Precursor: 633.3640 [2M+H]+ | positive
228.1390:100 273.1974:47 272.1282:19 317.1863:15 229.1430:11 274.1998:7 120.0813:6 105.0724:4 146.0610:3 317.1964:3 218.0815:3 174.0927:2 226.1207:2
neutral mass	316.1787
formula	C18H24N2O3
groups	carboxylic acid, amide, tertiary amine, benzene ring
smiles	CN(C)CCc1ccc(NC(=O)C2(C(=O)O)CC=CCC2)cc1
instrument	Bruker timsTOF Pro 2
collision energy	60 eV
ccs	242.2
